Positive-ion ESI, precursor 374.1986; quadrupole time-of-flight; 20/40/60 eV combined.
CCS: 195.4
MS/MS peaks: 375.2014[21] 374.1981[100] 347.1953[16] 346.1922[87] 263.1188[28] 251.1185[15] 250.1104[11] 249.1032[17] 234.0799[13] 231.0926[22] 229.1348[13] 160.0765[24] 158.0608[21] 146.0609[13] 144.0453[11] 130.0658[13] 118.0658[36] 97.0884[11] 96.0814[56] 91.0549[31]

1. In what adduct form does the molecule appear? [M+H]+
2. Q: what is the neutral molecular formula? C22H23N5O
3. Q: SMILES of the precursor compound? Cc1ccc(-n2cc(C(=O)N3CC4CCCN4Cc4ccccc43)nn2)cc1
